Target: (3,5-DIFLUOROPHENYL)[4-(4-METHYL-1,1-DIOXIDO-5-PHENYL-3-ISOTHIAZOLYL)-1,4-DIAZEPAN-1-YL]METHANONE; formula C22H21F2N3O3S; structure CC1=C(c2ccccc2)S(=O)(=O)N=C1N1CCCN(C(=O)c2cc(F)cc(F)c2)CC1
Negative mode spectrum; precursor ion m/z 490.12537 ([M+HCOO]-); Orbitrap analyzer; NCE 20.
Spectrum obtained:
{"data": [[44.99803,100],[142.06625,7,"C10H8N-"],[156.02679,5,"C7H4F2NO-"],[237.08386,2],[239.10011,2,"C12H13F2N2O-"],[247.05463,14,"C12H11N2O2S-"],[254.07860,4],[380.15793,58,"C22H20F2N3O-"],[444.11993,45,"C22H20F2N3O3S-"]]}
